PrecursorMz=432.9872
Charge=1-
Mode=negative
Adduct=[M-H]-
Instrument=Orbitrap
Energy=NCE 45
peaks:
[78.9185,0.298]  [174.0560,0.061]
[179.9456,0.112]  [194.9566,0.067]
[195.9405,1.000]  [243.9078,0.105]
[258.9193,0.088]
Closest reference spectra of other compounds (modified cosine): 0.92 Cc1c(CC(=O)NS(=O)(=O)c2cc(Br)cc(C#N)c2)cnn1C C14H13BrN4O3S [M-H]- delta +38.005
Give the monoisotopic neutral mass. 433.9936
Neutral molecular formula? C18H15BrN2O4S
Which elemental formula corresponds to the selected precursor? C18H14BrN2O4S-
Write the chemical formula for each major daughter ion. 258.9193 C7H4BrN2O2S-; 243.9078 C7H3BrNO2S-; 179.9456 C7H3BrN-; 174.0560 C10H8NO2-; 78.9185 Br-
SMILES: COc1cccc(C2(C(=O)NS(=O)(=O)c3cc(Br)cc(C#N)c3)CC2)c1
